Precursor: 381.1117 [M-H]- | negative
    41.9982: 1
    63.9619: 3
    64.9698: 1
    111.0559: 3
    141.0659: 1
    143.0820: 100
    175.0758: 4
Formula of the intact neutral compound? C17H22N2O6S
Neutral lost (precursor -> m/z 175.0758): C6H10N2O4S
Deduced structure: COCCN1CN(S(=O)(=O)c2cc(C(=O)O)cc3c2CCCC3)CC1=O
Which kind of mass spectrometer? Orbitrap ID-X
Which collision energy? NCE 60
